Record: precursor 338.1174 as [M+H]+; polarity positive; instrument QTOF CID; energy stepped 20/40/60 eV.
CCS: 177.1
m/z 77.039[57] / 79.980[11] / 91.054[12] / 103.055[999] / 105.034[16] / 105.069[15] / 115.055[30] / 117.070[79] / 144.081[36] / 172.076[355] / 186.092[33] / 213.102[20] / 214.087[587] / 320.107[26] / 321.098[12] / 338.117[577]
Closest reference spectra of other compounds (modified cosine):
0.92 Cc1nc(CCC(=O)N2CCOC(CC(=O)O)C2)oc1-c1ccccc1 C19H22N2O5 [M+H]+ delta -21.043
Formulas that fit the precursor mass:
C15H19N3O4S (+1.5 ppm), C15H19F4NOS (-6.6 ppm), C14H22Cl2FN3O (-6.7 ppm); 68 CHNOPSFCl formulas within 10 ppm
Based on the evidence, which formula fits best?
C15H19N3O4S
Are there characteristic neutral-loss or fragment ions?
77.039 = phenyl
SMILES:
Cc1nc(CCC(=O)NCCS(N)(=O)=O)oc1-c1ccccc1
